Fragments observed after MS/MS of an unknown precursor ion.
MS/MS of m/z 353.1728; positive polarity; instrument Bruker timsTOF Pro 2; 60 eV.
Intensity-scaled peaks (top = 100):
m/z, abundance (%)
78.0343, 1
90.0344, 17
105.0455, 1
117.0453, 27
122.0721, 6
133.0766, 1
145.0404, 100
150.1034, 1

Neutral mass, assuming [M+H]+: 353.1728 - 1.0073 = 352.1655 Da.
formula_candidates=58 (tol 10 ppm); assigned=C18H20N6O2; error=+2.1 ppm; rdbe=12
Sub-formulas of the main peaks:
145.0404 C8H5N2O+, loss of C10H16N4O
122.0721 C6H8N3+, loss of C12H13N3O2
117.0453 C7H5N2+, loss of C11H16N4O2
90.0344 C6H4N+, loss of C12H17N5O2
Fragment-to-structure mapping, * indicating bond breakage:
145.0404 *C(=O)c1cnn2ccccc12
122.0721 *NC(*)c1ccnn1CC
117.0453 *c1cnn2ccccc12
On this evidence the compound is N-[2-(1-ethyl-1H-pyrazol-5-yl)-6-oxopiperidin-3-yl]pyrazolo[1,5-a]pyridine-3-carboxamide (C18H20N6O2), SMILES CCn1nccc1C1NC(=O)CCC1NC(=O)c1cnn2ccccc12.
Remember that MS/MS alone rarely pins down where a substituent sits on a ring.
